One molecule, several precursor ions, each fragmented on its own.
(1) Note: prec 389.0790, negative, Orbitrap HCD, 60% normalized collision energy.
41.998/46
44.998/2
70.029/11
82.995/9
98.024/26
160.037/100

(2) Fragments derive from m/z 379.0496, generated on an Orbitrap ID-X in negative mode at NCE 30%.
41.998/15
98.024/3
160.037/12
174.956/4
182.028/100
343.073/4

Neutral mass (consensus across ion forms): 344.0808 from 389.0790 as [M+HCOO]-; 344.0802 from 379.0496 as [M+Cl]-
Formula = C15H15F3N2O2S
Fragments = from the [M+HCOO]- precursor, 98.024 C4H4NO2-, 70.029 C3H4NO-, 41.998 CNO-
Smiles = CC(O)(CNC(=O)Nc1cccc(C(F)(F)F)c1)c1cccs1
